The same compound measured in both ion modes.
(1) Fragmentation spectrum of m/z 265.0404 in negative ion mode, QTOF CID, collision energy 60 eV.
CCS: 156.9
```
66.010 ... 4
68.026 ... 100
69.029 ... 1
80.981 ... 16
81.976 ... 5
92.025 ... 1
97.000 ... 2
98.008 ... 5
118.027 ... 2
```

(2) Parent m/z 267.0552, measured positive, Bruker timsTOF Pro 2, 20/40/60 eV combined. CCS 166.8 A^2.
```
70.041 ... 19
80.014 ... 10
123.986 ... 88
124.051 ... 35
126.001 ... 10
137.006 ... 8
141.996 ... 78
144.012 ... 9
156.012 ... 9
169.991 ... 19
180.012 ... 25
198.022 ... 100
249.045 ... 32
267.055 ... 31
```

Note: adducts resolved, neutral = 266.0477 from 265.0404 as [M-H]-; 266.0479 from 267.0552 as [M+H]+.
- Molecular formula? C10H10N4O3S
- Major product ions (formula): from the [M+H]+ precursor, 249.045 C10H9N4O2S+, 198.022 C8H8NO3S+, 141.996 C5H4NO2S+, 124.051 C5H6N3O+, 123.986 C5H2NOS+
- Enter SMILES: O=C(CCn1cncn1)Nc1cc(C(=O)O)cs1
